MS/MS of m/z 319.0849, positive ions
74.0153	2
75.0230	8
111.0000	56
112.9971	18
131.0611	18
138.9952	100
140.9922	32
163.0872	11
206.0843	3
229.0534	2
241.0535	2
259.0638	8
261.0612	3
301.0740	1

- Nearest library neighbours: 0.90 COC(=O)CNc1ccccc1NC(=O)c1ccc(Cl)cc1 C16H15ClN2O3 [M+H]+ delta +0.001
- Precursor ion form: [M+H]+
- Which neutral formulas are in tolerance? C9H14F4N4O2S (+0.8 ppm), C16H15ClN2O3 (+1.6 ppm), C8H20Cl2N6OS (-6.3 ppm), C11H13ClF2N6O (-9.8 ppm); 75 CHNOPSFCl formulas within 10 ppm
- Write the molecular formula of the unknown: C16H15ClN2O3
- Major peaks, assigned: 259.0638 C14H12ClN2O+, 163.0872 C9H11N2O+, 138.9952 C7H4ClO+, 131.0611 C8H7N2+, 111.0000 C6H4Cl+, 75.0230 C6H3+
- From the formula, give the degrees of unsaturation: 10
- Which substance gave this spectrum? 4-chloro-N-[2-(2-methoxyacetamido)phenyl]benzamide
- SMILES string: COCC(=O)Nc1ccccc1NC(=O)c1ccc(Cl)cc1
- Which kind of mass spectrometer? Bruker timsTOF Pro 2
- Energy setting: 20/40/60 eV combined
- Collision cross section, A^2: 172.8
